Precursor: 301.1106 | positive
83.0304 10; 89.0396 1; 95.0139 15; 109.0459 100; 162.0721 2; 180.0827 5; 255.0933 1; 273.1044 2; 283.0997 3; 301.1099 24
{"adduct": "[M+H]+", "formula": "C15H13FN4O2", "fragments": "109.0459 C7H6F+, 95.0139 C5H3O2+", "rdbe": "11", "groups": "amide; benzene ring; furan; aryl fluoride", "smiles": "Cc1c(NC(=O)c2ccoc2)nnn1Cc1ccccc1F", "instrument": "Bruker timsTOF Pro 2", "collision_energy": "20/40/60 eV combined", "ccs": "167.6"}
